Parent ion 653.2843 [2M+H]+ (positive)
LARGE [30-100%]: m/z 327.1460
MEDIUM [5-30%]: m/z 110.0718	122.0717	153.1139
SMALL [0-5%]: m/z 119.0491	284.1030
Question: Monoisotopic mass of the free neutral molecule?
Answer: 326.1379
Question: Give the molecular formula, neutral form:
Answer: C17H18N4O3
Question: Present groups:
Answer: lactone, amide, benzene ring
Question: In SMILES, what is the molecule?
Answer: CN(Cc1nnc2n1CCC2)C(=O)C1Cc2ccccc2C(=O)O1
Question: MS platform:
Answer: Bruker timsTOF Pro 2
Question: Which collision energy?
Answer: 20/40/60 eV combined
Question: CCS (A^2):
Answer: 239.1
